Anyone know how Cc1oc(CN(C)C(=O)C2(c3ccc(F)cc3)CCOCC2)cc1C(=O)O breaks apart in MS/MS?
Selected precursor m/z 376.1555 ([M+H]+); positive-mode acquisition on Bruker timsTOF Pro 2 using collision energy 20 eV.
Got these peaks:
121.029	4% <C7H5O2+>
139.040	100% <C7H7O3+>
179.087	55% <C11H12FO+>
220.114	4% <C13H15FNO+>
238.124	7% <C13H17FNO2+>
250.125	10% <C14H17FNO2+>
358.146	6% <C20H21FNO4+>
376.156	4% <C20H23FNO5+>
